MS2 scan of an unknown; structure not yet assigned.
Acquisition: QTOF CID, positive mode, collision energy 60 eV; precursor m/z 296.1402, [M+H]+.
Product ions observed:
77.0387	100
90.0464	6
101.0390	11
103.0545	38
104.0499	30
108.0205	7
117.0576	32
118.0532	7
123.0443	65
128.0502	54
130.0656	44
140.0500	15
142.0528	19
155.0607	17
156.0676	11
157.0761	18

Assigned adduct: [M+H]+. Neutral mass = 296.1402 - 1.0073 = 295.1329 Da.
Even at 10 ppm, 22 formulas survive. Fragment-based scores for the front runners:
C14H18FN3O3 -1.0 ppm, 91%
C17H17N3O2 +2.9 ppm, 98%
C12H18ClN7 +5.8 ppm, 91%
C14H21N3O2S -8.6 ppm, 91%
Formula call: C17H17N3O2 | +2.9 ppm | RDBE 11
Reading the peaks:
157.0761 C10H9N2+, loss of C7H9NO2
155.0607 C10H7N2+, loss of C7H11NO2
142.0528 C9H6N2+, loss of C8H12NO2
128.0502 C9H6N+, loss of C8H12N2O2
123.0443 C7H7O2+, loss of C10H11N3
104.0499 C7H6N+, loss of C10H12N2O2
77.0387 C6H5+, loss of C11H13N3O2; phenyl
Fragment-to-structure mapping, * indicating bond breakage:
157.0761 *Cc1cnn(-c2ccccc2)c1
155.0607 *Cc1cnn(-c2ccccc2)c1
142.0528 *c1cnn(-c2ccccc2)c1
123.0443 *C(=O)c1ccc(CC)o1
Correct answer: CCc1ccc(C(=O)NCc2cnn(-c3ccccc3)c2)o1 with formula C17H17N3O2
